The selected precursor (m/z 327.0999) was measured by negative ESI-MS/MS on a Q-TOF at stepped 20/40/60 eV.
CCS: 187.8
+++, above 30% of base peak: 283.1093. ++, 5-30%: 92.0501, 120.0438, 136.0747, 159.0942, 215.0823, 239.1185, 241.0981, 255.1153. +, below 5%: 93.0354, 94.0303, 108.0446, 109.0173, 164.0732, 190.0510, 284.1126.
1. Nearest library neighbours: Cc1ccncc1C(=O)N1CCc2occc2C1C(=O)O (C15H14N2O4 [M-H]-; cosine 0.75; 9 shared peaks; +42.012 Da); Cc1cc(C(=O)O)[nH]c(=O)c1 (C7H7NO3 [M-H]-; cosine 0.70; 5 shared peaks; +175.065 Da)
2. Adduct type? [M-H]-
3. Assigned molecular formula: C17H16N2O5
4. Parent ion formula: C17H15N2O5-
5. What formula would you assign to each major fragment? 283.1093 C16H15N2O3-, 241.0981 C14H13N2O2-, 215.0823 C12H11N2O2-
6. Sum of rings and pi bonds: 11
7. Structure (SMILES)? CC1CC(NC(=O)c2ccc(C(=O)O)o2)C(=O)N1c1ccccc1
